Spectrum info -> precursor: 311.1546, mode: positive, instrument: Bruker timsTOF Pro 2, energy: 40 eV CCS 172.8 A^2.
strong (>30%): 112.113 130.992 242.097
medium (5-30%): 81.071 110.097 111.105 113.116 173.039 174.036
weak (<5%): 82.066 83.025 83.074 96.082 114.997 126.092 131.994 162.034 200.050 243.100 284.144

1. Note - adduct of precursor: [M+H]+
2. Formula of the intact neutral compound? C14H22N4O2S
3. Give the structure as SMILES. CC(C)n1cc(S(=O)(=O)N(C)C2(C#N)CCCCC2)cn1
